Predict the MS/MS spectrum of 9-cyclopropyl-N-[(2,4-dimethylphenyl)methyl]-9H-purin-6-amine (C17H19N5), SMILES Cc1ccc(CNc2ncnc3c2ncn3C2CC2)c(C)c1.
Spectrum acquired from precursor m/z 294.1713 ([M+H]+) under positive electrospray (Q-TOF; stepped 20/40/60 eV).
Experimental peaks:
77.039 [4%] (C6H5+)
91.055 [18%] (C7H7+)
103.055 [4%] (C8H7+)
104.062 [5%] (C8H8+)
115.055 [2%] (C9H7+)
117.071 [6%] (C9H9+)
119.086 [100%] (C9H11+)
176.094 [13%] (C8H10N5+)
188.094 [20%] (C9H10N5+)
294.172 [54%] (C17H20N5+)
CCS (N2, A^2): 169.8
